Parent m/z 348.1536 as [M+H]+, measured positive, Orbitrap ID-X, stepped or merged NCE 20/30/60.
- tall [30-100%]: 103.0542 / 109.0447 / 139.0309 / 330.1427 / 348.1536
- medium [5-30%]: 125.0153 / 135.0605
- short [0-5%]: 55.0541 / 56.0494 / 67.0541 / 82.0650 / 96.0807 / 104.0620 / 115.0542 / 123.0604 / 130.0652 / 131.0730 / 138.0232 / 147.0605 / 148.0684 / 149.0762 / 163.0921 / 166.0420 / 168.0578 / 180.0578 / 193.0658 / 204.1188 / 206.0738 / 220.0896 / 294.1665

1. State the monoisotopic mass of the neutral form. 347.1452
2. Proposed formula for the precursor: C20H24ClFNO+
3. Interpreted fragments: 330.1427 C20H22ClFN+; 139.0309 C8H8Cl+; 135.0605 C9H8F+; 125.0153 C7H6Cl+; 109.0447 C7H6F+; 104.0620 C8H8+; 103.0542 C8H7+; 96.0807 C6H10N+
4. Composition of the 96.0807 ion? C6H10N+
5. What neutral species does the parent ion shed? H2O (water) to 330.1427
6. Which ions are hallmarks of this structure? 125.0153 = chlorobenzyl; 109.0447 = fluorobenzyl
7. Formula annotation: C20H23ClFNO
8. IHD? 9
9. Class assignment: Piperidines / Benzylpiperidines
10. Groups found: alcohol, tertiary amine, benzene ring, piperidine, aryl fluoride, aryl chloride
11. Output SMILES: OC(CN1CCC(Cc2ccc(F)cc2)CC1)c1ccc(Cl)cc1
12. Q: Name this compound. Eliprodil
